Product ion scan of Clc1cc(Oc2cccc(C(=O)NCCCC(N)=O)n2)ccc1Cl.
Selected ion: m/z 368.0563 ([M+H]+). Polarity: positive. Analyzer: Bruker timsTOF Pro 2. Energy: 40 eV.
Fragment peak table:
{"masses": [86.060, 174.011, 175.019, 182.977, 203.014, 209.988, 237.983, 255.993],
 "heights": [2.7, 2.4, 6.1, 2.3, 15.3, 5.2, 100.0, 2.3]}
CCS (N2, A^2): 183.4
